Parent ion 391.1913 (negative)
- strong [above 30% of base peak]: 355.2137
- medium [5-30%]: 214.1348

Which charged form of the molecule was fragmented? [M+Cl]-. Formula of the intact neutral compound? C20H28N4O2. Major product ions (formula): 355.2137 C20H27N4O2-; 214.1348 C13H16N3-. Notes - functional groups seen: amide, benzene ring, piperidine, imidazole. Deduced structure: CCNC(=O)CCCC(=O)N1CCCC(c2nc3ccc(C)cc3[nH]2)C1. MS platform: Orbitrap ID-X. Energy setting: NCE 20.
